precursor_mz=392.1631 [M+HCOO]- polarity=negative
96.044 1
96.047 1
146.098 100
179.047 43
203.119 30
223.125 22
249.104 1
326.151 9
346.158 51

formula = C18H22FN3O3
fragments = 346.158 C18H21FN3O3-; 326.151 C18H20N3O3-; 223.125 C12H16FN2O-; 203.119 C12H15N2O-; 179.047 C8H7N2O3-; 146.098 C10H12N-
rdbe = 9
groups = amide; urea; benzene ring; furan; aryl fluoride
smiles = C(NC(=O)NCc1ccco1)C(=O)NCC(C)(C)c1ccccc1F
instrument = Bruker timsTOF Pro 2
collision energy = 20/40/60 eV combined
ccs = 189.2
